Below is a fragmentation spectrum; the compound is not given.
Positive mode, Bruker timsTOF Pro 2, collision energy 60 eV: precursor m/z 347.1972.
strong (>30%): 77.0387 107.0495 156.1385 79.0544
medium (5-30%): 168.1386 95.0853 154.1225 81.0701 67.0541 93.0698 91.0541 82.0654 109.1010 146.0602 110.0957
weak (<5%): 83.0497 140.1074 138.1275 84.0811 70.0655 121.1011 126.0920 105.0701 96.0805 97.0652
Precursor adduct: [M+H]+
What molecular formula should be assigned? C19H26N2O4
SMILES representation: O=C(COc1ccccc1)NCC(=O)N1CCC(C2CCOCC2)C1
